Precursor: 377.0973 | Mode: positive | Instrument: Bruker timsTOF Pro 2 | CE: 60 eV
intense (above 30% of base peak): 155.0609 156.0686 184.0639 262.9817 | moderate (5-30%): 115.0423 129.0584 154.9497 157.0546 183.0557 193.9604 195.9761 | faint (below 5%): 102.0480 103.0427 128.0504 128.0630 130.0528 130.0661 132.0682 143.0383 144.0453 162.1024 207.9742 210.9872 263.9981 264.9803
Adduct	[M+H]+
Neutral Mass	376.0899
Fragments	262.9817 C11H8BrN2O+; 184.0639 C11H8N2O+; 183.0557 C11H7N2O+; 156.0686 C10H8N2+; 155.0609 C10H7N2+; 154.9497 C6H4Br+
Formula	C17H21BrN4O
Smiles	Cc1c(C(=O)N2CCC(N)CC2C)cnn1-c1cccc(Br)c1
